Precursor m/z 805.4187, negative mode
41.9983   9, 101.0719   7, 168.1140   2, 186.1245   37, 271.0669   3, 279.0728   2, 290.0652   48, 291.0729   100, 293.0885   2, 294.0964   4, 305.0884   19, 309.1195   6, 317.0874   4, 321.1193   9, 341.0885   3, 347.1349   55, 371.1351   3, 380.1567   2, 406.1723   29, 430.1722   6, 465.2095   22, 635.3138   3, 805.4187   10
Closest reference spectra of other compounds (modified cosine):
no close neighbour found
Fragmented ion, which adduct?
[M-H]-
Molecular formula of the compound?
C42H56F2N8O6
PRECURSOR_FORMULA:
C42H55F2N8O6-
Compound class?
Amino acids, peptides, and analogues
Groups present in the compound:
amide; alcohol; secondary amine; benzene ring; indole; pyrrolidine; aryl fluoride
Structure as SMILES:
CCC(NC(=O)C(C)NC)C(=O)N1CC(O)CC1Cc1c(-c2[nH]c3cc(F)ccc3c2CC2CC(O)CN2C(=O)C(CC)NC(=O)C(C)NC)[nH]c2cc(F)ccc12
What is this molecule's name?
Birinapant
MS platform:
Orbitrap ID-X, MSn scans merged into one pseudo-MS2
Energy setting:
stepped or merged NCE 20/40/45/60
